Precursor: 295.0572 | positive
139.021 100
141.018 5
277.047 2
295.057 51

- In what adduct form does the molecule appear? [M+H]+
- Elemental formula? C13H14N2O2S2
- What's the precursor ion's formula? C13H15N2O2S2+
- Canonical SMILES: CCc1ccsc1C(=O)Nc1nc2c(s1)COCC2
- Which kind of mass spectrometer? Bruker timsTOF Pro 2
- Which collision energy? 20 eV
- CCS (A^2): 168.5
